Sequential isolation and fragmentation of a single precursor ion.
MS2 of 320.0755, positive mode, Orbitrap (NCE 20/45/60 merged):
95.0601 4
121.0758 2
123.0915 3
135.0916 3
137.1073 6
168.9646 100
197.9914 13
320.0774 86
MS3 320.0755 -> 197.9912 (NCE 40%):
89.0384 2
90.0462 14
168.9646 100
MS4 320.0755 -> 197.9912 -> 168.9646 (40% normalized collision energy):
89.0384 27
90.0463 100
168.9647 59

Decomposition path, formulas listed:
C15H19BrN3+ -(C7H10N2)-> C8H9BrN+ -(CH3N)-> C7H6Br+
1. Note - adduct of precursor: [M+H]+
2. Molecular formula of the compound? C15H18BrN3
3. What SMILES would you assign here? Cc1cnn(CC2CN(Cc3cccc(Br)c3)C2)c1
